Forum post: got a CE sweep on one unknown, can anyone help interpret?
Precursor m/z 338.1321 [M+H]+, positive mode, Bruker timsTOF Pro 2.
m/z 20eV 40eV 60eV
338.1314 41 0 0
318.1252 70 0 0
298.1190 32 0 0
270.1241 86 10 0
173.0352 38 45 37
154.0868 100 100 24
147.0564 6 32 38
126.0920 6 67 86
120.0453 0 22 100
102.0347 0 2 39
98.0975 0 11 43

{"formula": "C16H17F2N3O3", "smiles": "O=C1NCCCCC1Cc1nc(-c2ccccc2OC(F)F)no1"}
